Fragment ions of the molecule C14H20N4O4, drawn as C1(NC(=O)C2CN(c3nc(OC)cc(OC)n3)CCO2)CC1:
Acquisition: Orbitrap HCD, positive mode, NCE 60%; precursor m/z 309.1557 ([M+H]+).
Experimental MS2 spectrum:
S (> 30 %): 168.0768 196.1081 224.1031 | M (5–30 %): 68.0494 69.0446 100.0392 107.0603 139.0502 157.0607 166.0611 180.0769 182.0925
